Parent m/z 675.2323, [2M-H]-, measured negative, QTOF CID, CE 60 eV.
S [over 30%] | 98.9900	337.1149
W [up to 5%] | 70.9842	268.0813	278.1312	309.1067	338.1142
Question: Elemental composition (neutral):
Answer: C18H18N4OS
Question: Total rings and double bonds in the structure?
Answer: 12
Question: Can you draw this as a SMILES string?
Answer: CCc1cccc(NC(=O)c2ccc(CSc3nnc[nH]3)cc2)c1
